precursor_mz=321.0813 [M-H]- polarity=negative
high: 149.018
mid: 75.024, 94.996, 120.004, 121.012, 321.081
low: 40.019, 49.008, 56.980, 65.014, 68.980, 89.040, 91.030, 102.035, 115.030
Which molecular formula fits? C17H14N4OS. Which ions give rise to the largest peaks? 149.018 C7H5N2S-, 75.024 C6H3-, 65.014 C3HN2-. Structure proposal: N#Cc1cccc(C(=O)NCCn2ccc(-c3cccs3)n2)c1. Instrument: Orbitrap ID-X, MSn scans merged into one pseudo-MS2. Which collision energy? merged NCE 20/30/40/60.
